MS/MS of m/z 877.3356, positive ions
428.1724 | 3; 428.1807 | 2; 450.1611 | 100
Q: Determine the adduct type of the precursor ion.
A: [2M+Na]+
Q: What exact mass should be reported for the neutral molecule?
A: 427.1719
Q: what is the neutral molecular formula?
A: C20H24F3N3O4
Q: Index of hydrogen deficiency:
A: 9
Q: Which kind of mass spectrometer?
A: Bruker timsTOF Pro 2
Q: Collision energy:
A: 20/40/60 eV combined
Q: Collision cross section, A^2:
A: 269.7
